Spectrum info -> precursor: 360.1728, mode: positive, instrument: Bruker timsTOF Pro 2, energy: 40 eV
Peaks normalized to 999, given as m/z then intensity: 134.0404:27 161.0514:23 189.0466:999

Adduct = [M+H]+
Formula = C19H22FN3O3
Precursor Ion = C19H23FN3O3+
Smiles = O=C(COC(=O)c1cnn(-c2ccccc2F)c1)NC1CCCCCC1
